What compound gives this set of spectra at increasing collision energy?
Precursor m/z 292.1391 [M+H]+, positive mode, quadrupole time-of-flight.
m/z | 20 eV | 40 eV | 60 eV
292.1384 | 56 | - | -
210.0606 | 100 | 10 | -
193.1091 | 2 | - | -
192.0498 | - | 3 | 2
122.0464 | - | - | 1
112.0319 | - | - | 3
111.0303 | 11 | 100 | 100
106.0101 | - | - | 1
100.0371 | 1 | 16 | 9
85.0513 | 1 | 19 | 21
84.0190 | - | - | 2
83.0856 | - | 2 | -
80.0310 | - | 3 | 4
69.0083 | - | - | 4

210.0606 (C5H7F3N5O+) dominates at low energy and 111.0303 (C3H3N4O+) at high energy.
{"fragments": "210.0606 C5H7F3N5O+, 111.0303 C3H3N4O+, 100.0371 C2H5F3N+, 85.0513 C2H5N4+", "formula": "C11H16F3N5O", "smiles": "O=C(NCC(F)(F)F)Nc1ncn(C2CCCCC2)n1", "name": "1-(1-cyclohexyl-1H-1,2,4-triazol-3-yl)-3-(2,2,2-trifluoroethyl)urea"}
